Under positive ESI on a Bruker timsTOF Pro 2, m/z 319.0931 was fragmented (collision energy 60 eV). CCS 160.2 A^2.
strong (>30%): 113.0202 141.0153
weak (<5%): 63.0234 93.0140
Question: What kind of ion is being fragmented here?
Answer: [M+H]+
Question: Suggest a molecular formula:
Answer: C13H16F2N2O3S
Question: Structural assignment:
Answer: c1(F)cc(F)ccc1C(=O)N1CCCN(S(C)(=O)=O)CC1
